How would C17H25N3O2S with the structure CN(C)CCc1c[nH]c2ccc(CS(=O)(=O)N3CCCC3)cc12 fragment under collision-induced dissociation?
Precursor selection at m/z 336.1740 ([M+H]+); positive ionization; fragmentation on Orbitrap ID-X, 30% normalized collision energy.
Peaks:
low, ≤ 5 % | 156.081; 157.089
mid, 5–30 % | 158.096; 201.139; 291.116
high, > 30 % | 58.065
